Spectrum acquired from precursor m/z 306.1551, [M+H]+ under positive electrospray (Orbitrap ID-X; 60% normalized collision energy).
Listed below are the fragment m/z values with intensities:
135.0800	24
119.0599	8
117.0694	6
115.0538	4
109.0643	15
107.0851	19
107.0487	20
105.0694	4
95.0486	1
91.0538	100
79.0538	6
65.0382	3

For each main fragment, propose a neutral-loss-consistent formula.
135.0800 C9H11O+, 107.0487 C7H7O+, 91.0538 C7H7+
What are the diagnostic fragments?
91.0538 = benzyl/tropylium
What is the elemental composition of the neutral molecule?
C14H19N5O3
Calculate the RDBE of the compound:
8
Best-matching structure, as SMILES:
c1cccc(OCC)c1CNCCNC(=O)c1nonc1N
